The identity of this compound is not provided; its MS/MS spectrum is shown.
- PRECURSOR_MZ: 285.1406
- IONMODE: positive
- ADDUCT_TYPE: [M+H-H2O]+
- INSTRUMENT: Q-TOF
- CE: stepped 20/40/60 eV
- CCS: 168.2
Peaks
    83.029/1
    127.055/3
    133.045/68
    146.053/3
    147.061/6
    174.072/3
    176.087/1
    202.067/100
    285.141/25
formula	C17H19FN2O2
smiles	Cn1c(C(=O)NCC2(CO)CC2)ccc1-c1ccc(F)cc1
